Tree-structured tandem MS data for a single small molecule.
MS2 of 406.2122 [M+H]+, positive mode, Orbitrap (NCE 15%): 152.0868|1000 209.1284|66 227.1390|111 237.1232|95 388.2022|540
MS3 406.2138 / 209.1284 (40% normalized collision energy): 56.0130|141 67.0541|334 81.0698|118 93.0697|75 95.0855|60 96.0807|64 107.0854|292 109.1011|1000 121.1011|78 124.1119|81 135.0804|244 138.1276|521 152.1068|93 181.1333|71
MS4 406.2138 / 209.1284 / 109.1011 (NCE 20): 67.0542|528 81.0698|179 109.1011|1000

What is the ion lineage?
C21H29FN3O4+, minus C10H12FNO2 gives C11H17N2O2+, minus C3H4N2O2 gives C8H13+
formula	C21H28FN3O4
smiles	C1(C)CC(C)CC2(C1)NC(=O)N(CC(=O)NC(C)C(O)c1ccc(F)cc1)C2=O
